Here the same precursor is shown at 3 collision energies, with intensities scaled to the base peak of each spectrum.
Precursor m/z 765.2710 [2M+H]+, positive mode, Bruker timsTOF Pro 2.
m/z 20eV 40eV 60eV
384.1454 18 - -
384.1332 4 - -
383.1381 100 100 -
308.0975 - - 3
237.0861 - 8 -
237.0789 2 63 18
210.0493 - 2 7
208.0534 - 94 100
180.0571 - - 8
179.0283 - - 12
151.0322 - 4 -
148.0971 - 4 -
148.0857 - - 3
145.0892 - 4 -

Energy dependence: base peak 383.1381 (C19H20ClN6O+) at low CE -> 208.0534 (C11H11ClNO+) at high CE.
Assign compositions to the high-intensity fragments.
383.1381 C19H20ClN6O+, 237.0789 C12H14ClN2O+, 208.0534 C11H11ClNO+
What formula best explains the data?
C19H19ClN6O
Connectivity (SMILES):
O=C(NCc1nnnn1-c1ccccc1)C1CNCC1c1ccc(Cl)cc1
